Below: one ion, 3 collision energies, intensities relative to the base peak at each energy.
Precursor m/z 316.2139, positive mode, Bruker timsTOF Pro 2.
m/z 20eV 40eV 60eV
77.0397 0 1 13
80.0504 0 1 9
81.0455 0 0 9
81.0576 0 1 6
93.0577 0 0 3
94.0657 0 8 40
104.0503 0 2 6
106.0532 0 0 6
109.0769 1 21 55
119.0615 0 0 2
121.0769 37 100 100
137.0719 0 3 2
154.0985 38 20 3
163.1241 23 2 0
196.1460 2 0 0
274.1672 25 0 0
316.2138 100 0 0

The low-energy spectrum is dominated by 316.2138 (C17H26N5O+), the high-energy spectrum by 121.0769 (C7H9N2+).
Anyone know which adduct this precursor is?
[M+H]+
Which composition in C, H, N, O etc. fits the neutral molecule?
C17H25N5O
Name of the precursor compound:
2-(3,5-dimethyl-1H-pyrazol-4-yl)-N-[1-(propan-2-yl)-4,5,6,7-tetrahydro-1H-indazol-7-yl]acetamide
Propose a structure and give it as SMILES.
Cc1n[nH]c(C)c1CC(=O)NC1CCCc2cnn(C(C)C)c21
